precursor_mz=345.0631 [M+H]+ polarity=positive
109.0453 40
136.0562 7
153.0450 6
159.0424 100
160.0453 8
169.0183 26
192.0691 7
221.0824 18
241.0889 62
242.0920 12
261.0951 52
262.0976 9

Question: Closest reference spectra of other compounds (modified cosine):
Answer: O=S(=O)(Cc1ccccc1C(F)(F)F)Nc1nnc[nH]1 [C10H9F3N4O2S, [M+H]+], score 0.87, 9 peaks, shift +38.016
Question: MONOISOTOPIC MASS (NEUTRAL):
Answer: 344.0555
Question: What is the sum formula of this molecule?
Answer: C13H11F3N4O2S
Question: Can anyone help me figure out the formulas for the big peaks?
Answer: 169.0183 C5H5N4OS+, 159.0424 C8H6F3+, 109.0453 C7H6F+
Question: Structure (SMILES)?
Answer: Cc1n[nH]c(NS(=O)(=O)Cc2ccccc2C(F)(F)F)c1C#N
Question: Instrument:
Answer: Bruker timsTOF Pro 2
Question: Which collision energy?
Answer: stepped 20/40/60 eV
Question: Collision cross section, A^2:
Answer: 168.0
